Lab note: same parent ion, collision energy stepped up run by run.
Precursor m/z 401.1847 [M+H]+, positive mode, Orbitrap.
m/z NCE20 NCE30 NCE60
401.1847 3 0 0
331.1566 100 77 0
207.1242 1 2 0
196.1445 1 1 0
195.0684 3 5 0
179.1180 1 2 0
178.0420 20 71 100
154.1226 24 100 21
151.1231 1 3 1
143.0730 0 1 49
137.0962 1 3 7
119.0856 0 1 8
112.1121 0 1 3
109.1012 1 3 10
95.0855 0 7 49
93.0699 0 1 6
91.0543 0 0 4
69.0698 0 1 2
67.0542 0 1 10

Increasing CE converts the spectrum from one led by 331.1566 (C19H24ClN2O+) to one led by 178.0420 (C10H9ClN+).
Give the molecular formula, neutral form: C20H25ClN6O. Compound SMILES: O=C(CC1(Cn2cnnn2)CCCCC1)NCCc1c[nH]c2ccc(Cl)cc12.
